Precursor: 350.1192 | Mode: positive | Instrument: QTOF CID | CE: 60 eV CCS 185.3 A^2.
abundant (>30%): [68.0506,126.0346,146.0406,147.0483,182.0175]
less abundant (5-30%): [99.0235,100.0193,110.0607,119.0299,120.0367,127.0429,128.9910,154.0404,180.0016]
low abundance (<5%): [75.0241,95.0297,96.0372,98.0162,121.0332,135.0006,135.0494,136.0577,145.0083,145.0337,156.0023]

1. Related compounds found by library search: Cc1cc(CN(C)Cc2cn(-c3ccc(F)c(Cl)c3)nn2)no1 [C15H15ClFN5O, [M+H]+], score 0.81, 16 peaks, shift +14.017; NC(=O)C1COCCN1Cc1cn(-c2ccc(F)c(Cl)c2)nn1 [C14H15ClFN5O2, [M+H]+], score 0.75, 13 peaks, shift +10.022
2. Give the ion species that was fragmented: [M+H]+
3. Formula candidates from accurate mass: C16H17ClFN5O (+3.9 ppm), C15H17FN5O2P (+4.4 ppm), C10H24NO10P (-5.3 ppm); 85 CHNOPSFCl formulas within 10 ppm
4. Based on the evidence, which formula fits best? C16H17ClFN5O
5. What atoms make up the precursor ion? C16H18ClFN5O+
6. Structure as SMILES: Cc1noc(C)c1CN(C)Cc1cn(-c2ccc(F)c(Cl)c2)nn1
